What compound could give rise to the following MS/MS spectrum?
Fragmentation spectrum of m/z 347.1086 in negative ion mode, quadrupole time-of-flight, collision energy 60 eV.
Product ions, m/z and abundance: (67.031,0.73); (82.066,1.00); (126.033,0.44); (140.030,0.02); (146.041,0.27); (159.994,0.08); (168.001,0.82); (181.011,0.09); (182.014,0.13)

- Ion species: [M-H]-
- Major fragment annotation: 168.001 C8H4ClFN-; 159.994 C9H3ClN-; 146.041 C9H5FN-; 126.033 C9H4N-; 67.031 C3H3N2-
- Formula: C17H18ClFN4O
- Which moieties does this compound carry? amide; benzene ring; indole; pyrazole; aryl fluoride; aryl chloride
- What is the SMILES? CCCn1nccc1C(=O)NCCc1c[nH]c2cc(F)c(Cl)cc12
